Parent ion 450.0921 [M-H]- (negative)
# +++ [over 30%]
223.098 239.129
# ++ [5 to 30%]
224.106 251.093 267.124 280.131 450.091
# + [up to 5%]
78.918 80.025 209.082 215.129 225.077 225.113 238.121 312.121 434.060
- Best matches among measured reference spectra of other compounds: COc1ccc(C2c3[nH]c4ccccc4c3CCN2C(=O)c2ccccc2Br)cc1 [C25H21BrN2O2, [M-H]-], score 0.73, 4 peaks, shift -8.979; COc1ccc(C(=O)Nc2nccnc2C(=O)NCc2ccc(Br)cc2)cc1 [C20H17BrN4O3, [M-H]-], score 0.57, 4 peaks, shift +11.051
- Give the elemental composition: C22H22BrN5O
- Indicative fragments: 78.918 = bromide
- Which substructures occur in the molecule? aniline nitrogen; benzene ring; pyrimidine; aryl bromide
- Structural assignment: CC(C)(C)c1ccc(-c2nc3nc(CNc4ccc(Br)cc4)cc(=O)n3[nH]2)cc1
- Molecule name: 5-{[(4-BROMOPHENYL)AMINO]METHYL}-2-(4-TERT-BUTYLPHENYL)-4H,7H-[1,2,4]TRIAZOLO[1,5-A]PYRIMIDIN-7-ONE
- Instrument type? Orbitrap ID-X, MSn scans merged into one pseudo-MS2
- Collision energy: NCE 20/40/60 merged
